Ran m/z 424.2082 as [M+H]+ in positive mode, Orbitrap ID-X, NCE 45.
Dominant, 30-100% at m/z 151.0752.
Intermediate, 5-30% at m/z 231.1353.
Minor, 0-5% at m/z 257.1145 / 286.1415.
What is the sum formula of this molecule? C21H25N7O3. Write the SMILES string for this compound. COc1ccc(CNC(=O)N2CC3CN(c4ccc5nncn5n4)CC3C2)cc1OC.
